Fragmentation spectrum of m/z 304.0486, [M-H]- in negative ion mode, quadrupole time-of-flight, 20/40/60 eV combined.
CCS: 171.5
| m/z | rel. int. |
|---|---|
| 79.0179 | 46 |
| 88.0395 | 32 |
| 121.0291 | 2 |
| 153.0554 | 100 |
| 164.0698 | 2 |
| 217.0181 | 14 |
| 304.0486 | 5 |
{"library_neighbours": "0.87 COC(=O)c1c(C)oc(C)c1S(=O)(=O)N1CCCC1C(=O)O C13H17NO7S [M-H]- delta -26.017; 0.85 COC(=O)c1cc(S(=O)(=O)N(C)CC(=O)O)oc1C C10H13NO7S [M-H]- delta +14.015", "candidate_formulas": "C15H7N5O3 (+3.2 ppm), C11H15NO7S (-3.4 ppm), C9H9F2N5O5 (-4.3 ppm), C8H17Cl2N3O5 (+4.4 ppm), C10H8ClN9O (+6.0 ppm); 59 CHNOPSFCl formulas within 10 ppm", "formula": "C11H15NO7S", "fragments": "217.0181 C8H9O5S-; 153.0554 C8H9O3-; 88.0395 C3H6NO2-", "smiles": "COC(=O)c1c(C)oc(C)c1S(=O)(=O)N(C)CC(=O)O"}
